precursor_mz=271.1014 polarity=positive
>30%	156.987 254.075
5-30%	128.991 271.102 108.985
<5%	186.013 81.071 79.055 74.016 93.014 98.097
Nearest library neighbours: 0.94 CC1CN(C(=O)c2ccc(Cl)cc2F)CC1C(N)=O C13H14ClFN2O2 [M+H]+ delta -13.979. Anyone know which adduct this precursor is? [M+H]+. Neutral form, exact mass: 270.0935. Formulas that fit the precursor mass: C13H16ClFN2O (+2.2 ppm), C12H21Cl2FO (-4.5 ppm), C9H20FN2O2PS (-9.6 ppm), C10H16F2O6 (+9.7 ppm); 27 CHNOPSFCl formulas within 10 ppm. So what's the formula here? C13H16ClFN2O. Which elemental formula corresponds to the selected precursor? C13H17ClFN2O+. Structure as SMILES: CC1C(N)CCCN1C(=O)c1ccc(Cl)cc1F. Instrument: Bruker timsTOF Pro 2. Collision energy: 20/40/60 eV combined. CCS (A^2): 161.8.
